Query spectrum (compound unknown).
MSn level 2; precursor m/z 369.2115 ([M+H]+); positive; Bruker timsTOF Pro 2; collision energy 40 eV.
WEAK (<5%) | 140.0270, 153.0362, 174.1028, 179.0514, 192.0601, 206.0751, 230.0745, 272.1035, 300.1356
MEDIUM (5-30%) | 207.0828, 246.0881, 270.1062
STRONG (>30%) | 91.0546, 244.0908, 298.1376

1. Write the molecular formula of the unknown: C21H28N4S
2. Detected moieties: tertiary amine; aniline nitrogen; thioether; benzene ring; pyrrolidine
3. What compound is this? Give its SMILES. c1ccc(CSc2cncc(N3CCCC(N4CCCC4)CC3)n2)cc1
